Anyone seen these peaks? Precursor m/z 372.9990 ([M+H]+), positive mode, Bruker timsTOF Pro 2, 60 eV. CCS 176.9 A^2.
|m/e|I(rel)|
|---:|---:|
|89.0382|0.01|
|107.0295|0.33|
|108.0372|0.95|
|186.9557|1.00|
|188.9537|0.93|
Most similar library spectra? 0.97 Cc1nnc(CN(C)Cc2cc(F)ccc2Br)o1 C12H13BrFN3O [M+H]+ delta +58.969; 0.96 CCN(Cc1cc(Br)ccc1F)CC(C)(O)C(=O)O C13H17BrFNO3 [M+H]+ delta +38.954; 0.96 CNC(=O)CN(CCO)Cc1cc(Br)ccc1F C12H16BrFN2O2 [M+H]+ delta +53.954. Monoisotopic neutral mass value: 371.9910. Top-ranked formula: C17H10BrFN2O2. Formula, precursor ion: C17H11BrFN2O2+. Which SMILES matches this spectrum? c1(Cn2cnc3c(oc4ccccc43)c2=O)ccc(Br)cc1F.
